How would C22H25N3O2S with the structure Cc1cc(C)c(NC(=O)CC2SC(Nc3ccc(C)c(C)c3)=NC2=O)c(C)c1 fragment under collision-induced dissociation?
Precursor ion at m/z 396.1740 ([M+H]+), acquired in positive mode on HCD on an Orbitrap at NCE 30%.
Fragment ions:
BIG PEAKS (above 30% of base peak): [261.069 / 216.101 / 181.079]
MID-SIZE PEAKS (5-30%): [233.074 / 215.117 / 164.052 / 147.091 / 122.096]
SMALL PEAKS (below 5%): [205.079 / 98.023 / 86.990]
